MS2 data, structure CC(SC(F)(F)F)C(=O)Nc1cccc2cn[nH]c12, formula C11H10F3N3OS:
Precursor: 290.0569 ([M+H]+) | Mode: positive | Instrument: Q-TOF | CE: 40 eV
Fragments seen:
strong, > 30 %: 144.056 134.072 128.998 117.045. medium, 5–30 %: 170.072 133.064 107.061 90.035 68.995. weak, ≤ 5 %: 176.041 149.018 143.060.
Collision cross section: 159.0
